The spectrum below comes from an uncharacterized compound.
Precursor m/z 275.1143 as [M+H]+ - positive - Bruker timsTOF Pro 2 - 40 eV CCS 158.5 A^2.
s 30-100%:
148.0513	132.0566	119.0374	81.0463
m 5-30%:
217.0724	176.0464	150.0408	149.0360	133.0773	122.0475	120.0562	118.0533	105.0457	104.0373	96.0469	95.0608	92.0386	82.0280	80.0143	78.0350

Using [M+H]+, the arithmetic 275.1143 - 1.0073 gives 274.1070 Da for M.
Candidates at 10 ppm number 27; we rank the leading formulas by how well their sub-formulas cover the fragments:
C13H14N4O3 +1.6 ppm, 95%
C11H19N2O4P -4.5 ppm, 86%
C6H20ClN6O2P -1.3 ppm, 78%
C11H11FN8 -7.5 ppm, 75%
With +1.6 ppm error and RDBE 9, C13H14N4O3 fits the fragments better than the alternatives.
Observed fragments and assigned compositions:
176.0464 C8H6N3O2+, loss of C5H9NO
149.0360 C7H5N2O2+, loss of C6H10N2O
148.0513 C7H6N3O+, loss of C6H9NO2
132.0566 C7H6N3+, loss of C6H9NO3
118.0533 C7H6N2+, loss of C6H9N2O3
105.0457 C6H5N2+, loss of C7H10N2O3
81.0463 C4H5N2+, loss of C9H10N2O3
Assign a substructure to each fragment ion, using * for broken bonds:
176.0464 *C(=O)c1cc(Cn2cccn2)on1
148.0513 *c1cc(Cn2cccn2)on1
81.0463 *Cn1cccn1
Top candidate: 1-{5-[(1H-pyrazol-1-yl)methyl]-1,2-oxazole-3-carbonyl}-6-oxa-1-azaspiro[3.3]heptane, C13H14N4O3, SMILES c1(Cn2cccn2)cc(C(=O)N2CCC23COC3)no1
